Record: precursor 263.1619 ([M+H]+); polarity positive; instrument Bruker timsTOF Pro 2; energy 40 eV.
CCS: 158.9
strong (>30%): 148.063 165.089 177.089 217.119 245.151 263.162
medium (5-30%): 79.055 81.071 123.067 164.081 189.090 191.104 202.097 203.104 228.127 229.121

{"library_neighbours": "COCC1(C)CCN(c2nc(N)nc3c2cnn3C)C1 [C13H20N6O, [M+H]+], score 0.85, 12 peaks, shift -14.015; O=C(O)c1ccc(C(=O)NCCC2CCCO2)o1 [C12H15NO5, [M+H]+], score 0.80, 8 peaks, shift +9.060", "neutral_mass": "262.1542", "formula": "C12H18N6O", "smiles": "C1(C)CCN(c2nc(N)nc3c2cnn3C)C1CO"}
